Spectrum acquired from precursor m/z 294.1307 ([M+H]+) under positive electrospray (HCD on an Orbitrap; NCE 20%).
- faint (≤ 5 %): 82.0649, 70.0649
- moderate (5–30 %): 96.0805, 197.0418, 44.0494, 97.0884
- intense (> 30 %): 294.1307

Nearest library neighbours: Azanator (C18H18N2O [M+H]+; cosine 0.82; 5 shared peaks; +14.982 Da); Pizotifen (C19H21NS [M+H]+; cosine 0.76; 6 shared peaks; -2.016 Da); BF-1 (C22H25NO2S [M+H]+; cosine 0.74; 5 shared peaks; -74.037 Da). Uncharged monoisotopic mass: 293.1238. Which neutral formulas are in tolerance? C11H20F5NS (-0.8 ppm), C19H19NS (-1.4 ppm), C7H19F3N5O2P (+2.0 ppm), C6H15F4N7O2 (+3.7 ppm); 13 CHNOPSFCl formulas within 5 ppm. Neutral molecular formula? C19H19NS. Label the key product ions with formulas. 197.0418 C13H9S+; 96.0805 C6H10N+; 44.0494 C2H6N+. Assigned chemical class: Organoheterocyclic compounds > Benzothiopyrans > 1-benzothiopyrans. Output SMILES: CN1CCC(=C2c3ccccc3Sc3ccccc32)CC1. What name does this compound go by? pimethixene.
